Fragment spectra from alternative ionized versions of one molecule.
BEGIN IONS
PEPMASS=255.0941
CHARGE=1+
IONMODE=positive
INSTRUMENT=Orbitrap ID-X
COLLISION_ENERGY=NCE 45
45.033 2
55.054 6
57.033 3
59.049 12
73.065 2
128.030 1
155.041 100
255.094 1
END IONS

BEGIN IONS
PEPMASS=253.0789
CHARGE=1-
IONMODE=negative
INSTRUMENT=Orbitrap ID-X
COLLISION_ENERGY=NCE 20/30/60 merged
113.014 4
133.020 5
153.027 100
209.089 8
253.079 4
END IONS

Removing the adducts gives 254.0868 from 255.0941 as [M+H]+; 254.0862 from 253.0789 as [M-H]-.
Molecular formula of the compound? C12H12F2N2O2. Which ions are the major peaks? from the [M-H]- precursor, 209.089 C11H11F2N2-; 153.027 C7H3F2N2-; 133.020 C7H2FN2-; 113.014 C7HN2-. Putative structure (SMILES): CC(C)C(C(=O)O)n1cnc2cc(F)c(F)cc21.
